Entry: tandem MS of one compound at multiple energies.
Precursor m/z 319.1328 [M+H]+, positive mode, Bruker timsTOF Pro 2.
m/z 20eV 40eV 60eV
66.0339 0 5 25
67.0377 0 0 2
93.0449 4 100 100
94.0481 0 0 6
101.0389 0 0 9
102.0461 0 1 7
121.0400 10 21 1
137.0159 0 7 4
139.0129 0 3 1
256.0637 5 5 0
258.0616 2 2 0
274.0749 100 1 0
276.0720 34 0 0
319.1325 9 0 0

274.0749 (C14H13ClN3O+) rules the low-energy spectrum, and 93.0449 (C5H5N2+) rules the high-energy one.
{"fragments": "274.0749 C14H13ClN3O+; 121.0400 C6H5N2O+; 93.0449 C5H5N2+; 66.0339 C4H4N+", "formula": "C16H19ClN4O", "smiles": "Cc1cnc(C(=O)NCC(c2ccccc2Cl)N(C)C)cn1"}
